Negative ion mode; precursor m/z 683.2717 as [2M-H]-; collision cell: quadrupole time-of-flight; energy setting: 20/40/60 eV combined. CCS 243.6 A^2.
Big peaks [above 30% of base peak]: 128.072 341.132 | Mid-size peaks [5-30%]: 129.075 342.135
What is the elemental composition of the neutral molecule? C16H20F2N2O4. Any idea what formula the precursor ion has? C32H39F4N4O8-. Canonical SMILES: CC(NC(=O)N1CCC(C(=O)O)CC1)c1cccc(OC(F)F)c1.
